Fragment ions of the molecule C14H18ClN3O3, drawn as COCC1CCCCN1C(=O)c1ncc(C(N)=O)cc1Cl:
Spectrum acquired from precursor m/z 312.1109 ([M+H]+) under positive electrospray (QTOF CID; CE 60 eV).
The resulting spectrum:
76.018/32, 77.038/3, 79.054/5, 84.983/2, 99.995/8, 111.995/100, 127.006/2, 155.001/40,
182.013/3
Collision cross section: 170.1
